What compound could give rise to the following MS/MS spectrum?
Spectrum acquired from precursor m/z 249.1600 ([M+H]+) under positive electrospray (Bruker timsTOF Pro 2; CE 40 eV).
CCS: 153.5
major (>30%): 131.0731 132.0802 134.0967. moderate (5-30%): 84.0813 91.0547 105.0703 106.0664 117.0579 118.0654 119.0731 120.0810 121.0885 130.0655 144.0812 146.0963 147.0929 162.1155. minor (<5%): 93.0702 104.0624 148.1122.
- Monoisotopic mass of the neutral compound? 248.1525
- Write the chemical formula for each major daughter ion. 162.1155 C10H14N2+; 147.0929 C9H11N2+; 146.0963 C10H12N+; 134.0967 C9H12N+; 132.0802 C9H10N+; 131.0731 C9H9N+; 120.0810 C8H10N+; 118.0654 C8H8N+
- If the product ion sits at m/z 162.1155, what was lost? C4H7O2
- Molecular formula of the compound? C14H20N2O2
- What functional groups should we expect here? carboxylic acid; tertiary amine; aniline nitrogen; benzene ring
- Deduced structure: CCC(C(=O)O)N1CCN(C)c2ccccc2C1
